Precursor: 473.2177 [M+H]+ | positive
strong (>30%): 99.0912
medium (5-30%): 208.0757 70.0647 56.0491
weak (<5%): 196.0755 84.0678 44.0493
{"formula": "C27H28N4O4", "smiles": "o1c(CN2CCN(C(=O)Nc3ccc(OC)cc3OC)CC2)nc2cc(-c3ccccc3)ccc12", "instrument": "Orbitrap ID-X", "collision_energy": "NCE 60%"}
